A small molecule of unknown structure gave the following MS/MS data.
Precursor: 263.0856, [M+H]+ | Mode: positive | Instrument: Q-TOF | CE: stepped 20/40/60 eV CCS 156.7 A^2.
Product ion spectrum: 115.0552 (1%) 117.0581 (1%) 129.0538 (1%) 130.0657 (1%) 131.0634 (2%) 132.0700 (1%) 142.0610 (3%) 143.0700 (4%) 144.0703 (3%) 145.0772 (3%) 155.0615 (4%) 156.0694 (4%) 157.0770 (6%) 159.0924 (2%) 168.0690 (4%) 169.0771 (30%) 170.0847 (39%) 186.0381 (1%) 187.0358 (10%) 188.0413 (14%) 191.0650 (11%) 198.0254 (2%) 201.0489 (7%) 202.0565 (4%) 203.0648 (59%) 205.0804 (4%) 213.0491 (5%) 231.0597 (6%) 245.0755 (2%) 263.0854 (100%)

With [M+H]+ as the ion type, we get M = 263.0856 - 1.0073 = 262.0783.
Candidate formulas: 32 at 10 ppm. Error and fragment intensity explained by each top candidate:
C8H17F2O5P +0.6 ppm, 48%
C7H13F3N2O5 +2.5 ppm, 48%
C8H9F3N6O -2.6 ppm, 46%
C13H14N2O2S +2.8 ppm, 90%
C12H16ClFO3 +4.3 ppm, 47%
C13H14N2O2S accounts for the largest share of fragment intensity and is selected (+2.8 ppm, RDBE 8).
Explained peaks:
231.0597 C12H11N2OS+, loss of methanol (CH4O)
213.0491 C12H9N2S+, loss of CH6O2
205.0804 C11H13N2S+, loss of C2H2O2
203.0648 C11H11N2S+, loss of C2H4O2
202.0565 C11H10N2S+, loss of C2H5O2
201.0489 C11H9N2S+, loss of C2H6O2
191.0650 C10H11N2S+, loss of C3H4O2
188.0413 C10H8N2S+, loss of C3H7O2
Substructure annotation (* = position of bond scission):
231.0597 *CC(=O)Nc1cccnc1-c1csc(C)c1
191.0650 *Nc1cccnc1-c1csc(C)c1
188.0413 *Nc1cccnc1-c1csc(C)c1
Identified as 2-methoxy-N-[2-(5-methylthiophen-3-yl)pyridin-3-yl]acetamide (C13H14N2O2S); SMILES: COCC(=O)Nc1cccnc1-c1csc(C)c1
